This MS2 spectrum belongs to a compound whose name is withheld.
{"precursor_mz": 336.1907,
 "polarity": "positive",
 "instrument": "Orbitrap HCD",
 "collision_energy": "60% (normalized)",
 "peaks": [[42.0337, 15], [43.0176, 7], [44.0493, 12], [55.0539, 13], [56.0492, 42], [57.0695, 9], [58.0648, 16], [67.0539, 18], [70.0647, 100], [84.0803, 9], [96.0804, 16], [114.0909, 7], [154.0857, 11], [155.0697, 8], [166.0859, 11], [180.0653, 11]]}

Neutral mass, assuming [M+H]+: 336.1907 - 1.0073 = 335.1834 Da.
5 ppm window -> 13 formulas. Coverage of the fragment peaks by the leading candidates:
C11H26N7O3P -0.2 ppm, 96%
C12H26ClN7O2 -0.7 ppm, 96%
C17H25N3O4 -3.2 ppm, 100%
Best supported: C17H25N3O4, mass error -3.2 ppm, RDBE 7.
Major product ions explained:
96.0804 C6H10N+, loss of C11H16N2O4
70.0647 C4H8N+, loss of C13H18N2O4
67.0539 C5H7+, loss of C12H19N3O4
58.0648 C3H8N+, loss of C14H18N2O4
56.0492 C3H6N+, loss of C14H20N2O4
55.0539 C4H7+, loss of C13H19N3O4
42.0337 C2H4N+, loss of C15H22N2O4
Rough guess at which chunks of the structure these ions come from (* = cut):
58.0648 *C1CN(*)C1
56.0492 *C1CN(*)C1
The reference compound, COc1cc(NC(=O)NC2CN(C3CCOCC3)C2)cc(OC)c1, has the formula C17H25N3O4.
